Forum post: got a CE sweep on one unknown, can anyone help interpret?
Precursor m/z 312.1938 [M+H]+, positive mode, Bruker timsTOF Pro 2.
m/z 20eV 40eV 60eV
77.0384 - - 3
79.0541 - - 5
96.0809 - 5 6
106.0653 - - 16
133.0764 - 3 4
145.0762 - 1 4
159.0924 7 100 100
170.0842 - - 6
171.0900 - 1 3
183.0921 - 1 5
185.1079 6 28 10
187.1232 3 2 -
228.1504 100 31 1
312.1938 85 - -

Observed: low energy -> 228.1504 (C14H18N3+) base peak; high energy -> 159.0924 (C10H11N2+) base peak.
fragments: 228.1504 C14H18N3+; 185.1079 C12H13N2+; 159.0924 C10H11N2+
formula: C16H21N7
smiles: Cc1ccc2[nH]c(C3CCCN(Cc4nnnn4C)C3)nc2c1
